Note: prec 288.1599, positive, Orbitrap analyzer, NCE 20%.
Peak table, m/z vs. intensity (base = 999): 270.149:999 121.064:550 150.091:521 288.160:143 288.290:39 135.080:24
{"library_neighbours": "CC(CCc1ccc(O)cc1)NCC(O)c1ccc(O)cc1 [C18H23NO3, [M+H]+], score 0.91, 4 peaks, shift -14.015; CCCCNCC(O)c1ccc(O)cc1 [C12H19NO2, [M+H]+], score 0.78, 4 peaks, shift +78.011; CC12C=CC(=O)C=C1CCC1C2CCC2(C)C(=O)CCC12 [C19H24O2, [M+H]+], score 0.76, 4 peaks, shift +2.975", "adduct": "[M+H]+", "formula": "C17H21NO3", "fragments": "270.149 C17H20NO2+; 150.091 C9H12NO+; 121.064 C8H9O+", "class": "Benzenoids > Benzene and substituted derivatives > Phenethylamines", "groups": "phenol, alcohol, secondary amine, benzene ring", "smiles": "CC(NCCc1ccc(O)cc1)C(O)c1ccc(O)cc1", "name": "ritodrine"}
